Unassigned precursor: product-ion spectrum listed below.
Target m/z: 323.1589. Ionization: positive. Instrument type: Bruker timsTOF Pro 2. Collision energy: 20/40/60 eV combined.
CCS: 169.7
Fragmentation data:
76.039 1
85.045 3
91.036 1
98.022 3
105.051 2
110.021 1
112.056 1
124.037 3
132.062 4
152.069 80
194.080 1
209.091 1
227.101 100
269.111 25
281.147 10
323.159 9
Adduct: [M+H]+
Formula: C14H21F3N2O3
Smiles: CC(=O)N1CC(NC(=O)COCC2CC2)CCC1C(F)(F)F
